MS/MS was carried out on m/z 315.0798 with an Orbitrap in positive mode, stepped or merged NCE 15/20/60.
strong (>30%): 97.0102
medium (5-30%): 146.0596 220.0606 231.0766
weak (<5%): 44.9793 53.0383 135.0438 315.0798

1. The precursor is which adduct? [M+H]+
2. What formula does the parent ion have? C16H15N2O3S+
3. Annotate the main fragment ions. 231.0766 C12H11N2O3+, 146.0596 C9H8NO+, 97.0102 C5H5S+
4. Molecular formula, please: C16H14N2O3S
5. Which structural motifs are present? amide; methoxy; benzene ring; thiophene
6. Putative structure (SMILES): COc1ccc(-c2cnc(C(=O)NCc3cccs3)o2)cc1
